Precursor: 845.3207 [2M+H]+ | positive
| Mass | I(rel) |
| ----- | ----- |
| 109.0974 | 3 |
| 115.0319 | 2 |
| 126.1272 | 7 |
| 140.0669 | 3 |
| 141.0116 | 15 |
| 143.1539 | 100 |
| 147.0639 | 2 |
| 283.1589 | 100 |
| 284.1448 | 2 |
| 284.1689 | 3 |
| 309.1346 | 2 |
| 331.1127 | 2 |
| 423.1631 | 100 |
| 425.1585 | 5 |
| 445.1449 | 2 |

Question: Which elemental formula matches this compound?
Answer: C18H26N6O2S2
Question: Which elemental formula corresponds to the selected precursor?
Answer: C36H53N12O4S4+
Question: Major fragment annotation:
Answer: 423.1631 C18H27N6O2S2+, 283.1589 C13H23N4OS+, 143.1539 C8H19N2+, 141.0116 C5H5N2OS+, 126.1272 C8H16N+
Question: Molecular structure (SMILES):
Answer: C(NC(=O)Nc1nc(C)cs1)C1CCCC(CNC(=O)Nc2nc(C)cs2)C1
Question: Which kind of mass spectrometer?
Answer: Bruker timsTOF Pro 2
Question: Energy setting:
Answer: stepped 20/40/60 eV
Question: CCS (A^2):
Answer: 278.5
